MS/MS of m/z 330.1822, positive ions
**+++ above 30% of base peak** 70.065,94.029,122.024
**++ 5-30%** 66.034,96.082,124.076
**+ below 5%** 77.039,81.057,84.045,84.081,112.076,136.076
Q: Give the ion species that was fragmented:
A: [M+H]+
Q: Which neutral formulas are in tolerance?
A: C11H29ClN5O2P (+0.6 ppm), C18H23N3O3 (+3.0 ppm), C16H25F2N3S (+3.6 ppm), C15H27ClF3NO (+4.9 ppm); 34 CHNOPSFCl formulas within 10 ppm
Q: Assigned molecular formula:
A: C18H23N3O3
Q: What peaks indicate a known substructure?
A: 70.065 = pyrrolinium (proline/pyrrolidine immonium)
Q: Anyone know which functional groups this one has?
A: amide; pyridine; pyrrolidine
Q: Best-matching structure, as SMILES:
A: Cc1cc(C2CCCN2C(=O)c2ccc(OCC(C)C)nc2)on1
Q: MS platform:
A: Bruker timsTOF Pro 2
Q: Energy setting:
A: 60 eV
Q: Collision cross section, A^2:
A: 181.4
